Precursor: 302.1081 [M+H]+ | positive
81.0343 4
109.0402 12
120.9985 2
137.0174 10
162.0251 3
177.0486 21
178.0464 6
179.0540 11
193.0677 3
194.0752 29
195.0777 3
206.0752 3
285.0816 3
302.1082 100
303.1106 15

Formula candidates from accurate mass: C9H19NO10 (-0.2 ppm), C19H12FN3 (-2.3 ppm), C14H15N5OS (+3.6 ppm), C11H13F2N5O3 (+7.2 ppm), C18H17ClFN (-8.4 ppm); 38 CHNOPSFCl formulas within 10 ppm
Composition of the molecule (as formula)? C14H15N5OS
What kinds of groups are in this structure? thiophene; pyrimidine
Resolved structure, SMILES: s1c(CC)cc2c(NCc3ccc(=O)[nH]n3)nc(C)nc12
Which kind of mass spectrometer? Bruker timsTOF Pro 2
Which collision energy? stepped 20/40/60 eV
